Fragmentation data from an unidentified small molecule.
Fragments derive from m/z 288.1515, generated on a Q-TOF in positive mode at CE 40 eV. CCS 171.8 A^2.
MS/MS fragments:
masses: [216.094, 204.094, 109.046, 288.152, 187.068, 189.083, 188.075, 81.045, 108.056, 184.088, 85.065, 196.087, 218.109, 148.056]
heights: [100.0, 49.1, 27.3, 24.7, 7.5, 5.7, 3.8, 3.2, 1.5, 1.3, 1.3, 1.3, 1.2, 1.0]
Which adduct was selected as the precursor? [M+H]+
What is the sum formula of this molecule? C16H18FN3O
Groups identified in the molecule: alcohol, aniline nitrogen, benzene ring, pyrimidine, aryl fluoride
Molecular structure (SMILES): C(CO)C1CN(c2ccnc(Cc3ccc(F)cc3)n2)C1
What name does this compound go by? 2-(1-{2-[(4-fluorophenyl)methyl]pyrimidin-4-yl}azetidin-3-yl)ethan-1-ol
